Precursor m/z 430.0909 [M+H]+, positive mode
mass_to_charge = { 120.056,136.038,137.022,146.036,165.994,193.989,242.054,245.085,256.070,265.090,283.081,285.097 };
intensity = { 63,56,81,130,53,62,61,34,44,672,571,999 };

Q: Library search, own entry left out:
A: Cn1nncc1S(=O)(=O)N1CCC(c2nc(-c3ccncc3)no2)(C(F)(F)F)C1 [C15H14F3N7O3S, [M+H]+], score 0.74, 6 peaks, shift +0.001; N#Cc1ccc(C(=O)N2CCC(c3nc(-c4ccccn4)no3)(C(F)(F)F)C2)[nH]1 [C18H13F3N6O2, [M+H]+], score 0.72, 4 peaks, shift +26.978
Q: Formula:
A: C15H14F3N7O3S
Q: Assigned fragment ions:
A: 285.097 C12H12F3N4O+, 283.081 C12H10F3N4O+, 265.090 C12H11F2N4O+, 256.070 C11H9F3N3O+, 242.054 C10H7F3N3O+
Q: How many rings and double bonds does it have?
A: 11
Q: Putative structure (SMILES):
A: Cn1nncc1S(=O)(=O)N1CCC(c2nc(-c3cccnc3)no2)(C(F)(F)F)C1
Q: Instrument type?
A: Bruker timsTOF Pro 2
Q: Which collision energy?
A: 40 eV
Q: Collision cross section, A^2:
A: 183.7
